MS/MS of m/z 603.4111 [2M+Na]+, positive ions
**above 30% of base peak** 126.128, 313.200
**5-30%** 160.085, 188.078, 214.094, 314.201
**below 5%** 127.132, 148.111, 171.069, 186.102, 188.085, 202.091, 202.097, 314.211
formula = C16H26N4O
smiles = Cc1c(C2CC2)n[nH]c1NC(=O)C(C)N1CCCCCC1
instrument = Bruker timsTOF Pro 2
collision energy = 60 eV
ccs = 263.6
